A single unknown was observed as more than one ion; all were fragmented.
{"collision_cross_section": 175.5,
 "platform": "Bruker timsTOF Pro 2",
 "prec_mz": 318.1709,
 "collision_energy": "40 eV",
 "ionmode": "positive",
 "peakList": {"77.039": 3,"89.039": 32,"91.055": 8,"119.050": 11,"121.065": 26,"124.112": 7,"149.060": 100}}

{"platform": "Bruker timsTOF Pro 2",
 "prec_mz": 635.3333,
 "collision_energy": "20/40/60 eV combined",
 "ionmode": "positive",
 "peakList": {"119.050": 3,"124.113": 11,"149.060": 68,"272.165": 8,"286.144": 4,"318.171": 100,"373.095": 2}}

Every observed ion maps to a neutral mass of 317.1636 from 318.1709 as [M+H]+, 317.1630 from 635.3333 as [2M+H]+.
Give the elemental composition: C18H23NO4
Q: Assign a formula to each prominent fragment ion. from the [M+H]+ precursor, 149.060 C9H9O2+; 121.065 C8H9O+; 119.050 C8H7O+; 91.055 C7H7+; 89.039 C7H5+
Can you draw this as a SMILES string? COCc1cccc(C(=O)N2C(C(=O)O)CC3CCCCC32)c1
